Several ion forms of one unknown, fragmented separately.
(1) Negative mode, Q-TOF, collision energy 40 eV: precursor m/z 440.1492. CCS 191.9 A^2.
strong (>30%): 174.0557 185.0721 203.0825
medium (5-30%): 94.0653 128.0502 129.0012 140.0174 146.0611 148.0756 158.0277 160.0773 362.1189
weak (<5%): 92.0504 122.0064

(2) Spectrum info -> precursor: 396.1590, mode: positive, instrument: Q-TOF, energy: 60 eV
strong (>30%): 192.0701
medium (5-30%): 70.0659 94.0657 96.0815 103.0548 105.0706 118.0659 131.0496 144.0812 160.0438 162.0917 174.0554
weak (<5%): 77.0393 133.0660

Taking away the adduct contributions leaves 395.1510 from 440.1492 as [M+HCOO]-; 395.1517 from 396.1590 as [M+H]+.
Proposed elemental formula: C18H25N3O5S
Propose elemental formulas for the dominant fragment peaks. from the [M+HCOO]- precursor, 203.0825 C11H11N2O2-; 185.0721 C11H9N2O-; 160.0773 C10H10NO-; 158.0277 C6H8NO2S-; 146.0611 C9H8NO-
Compound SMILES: CNC(=O)c1cccc(CCNC(=O)N2CC3C(OC)CS(=O)(=O)C3C2)c1
